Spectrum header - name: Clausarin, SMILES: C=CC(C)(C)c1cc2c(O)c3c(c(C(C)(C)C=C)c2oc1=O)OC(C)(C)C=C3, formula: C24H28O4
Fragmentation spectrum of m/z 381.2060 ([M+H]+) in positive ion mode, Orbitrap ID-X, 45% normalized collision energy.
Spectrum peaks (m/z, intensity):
(69.0696 0.78) [C5H9+] (81.0695 0.23) (133.0649 0.28) (135.0803 0.27) (147.0439 0.54) (161.0596 0.70) (203.0337 0.26) (229.0861 0.23) [C14H13O3+] (241.0860 0.73) [C15H13O3+] (255.1014 0.44) [C16H15O3+] (257.0806 0.42) (269.0808 1.00) [C16H13O4+] (269.1157 0.23) (271.0959 0.25) [C16H15O4+] (283.0968 0.99) [C17H15O4+] (297.1121 0.54) [C18H17O4+] (297.1494 0.32) [C19H21O3+] (313.1435 0.26) [C19H21O4+] (325.1437 0.97) [C20H21O4+] (339.1587 0.62) [C21H23O4+]
